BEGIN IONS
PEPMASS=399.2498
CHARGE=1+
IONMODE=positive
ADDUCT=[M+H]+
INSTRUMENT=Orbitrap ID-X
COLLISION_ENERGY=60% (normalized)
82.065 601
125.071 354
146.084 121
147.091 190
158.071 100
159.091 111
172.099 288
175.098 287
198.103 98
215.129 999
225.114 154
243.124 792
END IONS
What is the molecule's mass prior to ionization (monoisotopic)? 398.2430
Assignment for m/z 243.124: C13H15N4O+
Which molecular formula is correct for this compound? C21H30N6O2
What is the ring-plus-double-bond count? 10
Structural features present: amide, pyrrolidine, pyrazole, pyrimidine
Canonical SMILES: CC(=O)N1CCC(CN(C)C(=O)c2cn(-c3nc(C)cc(C)n3)nc2C(C)C)C1
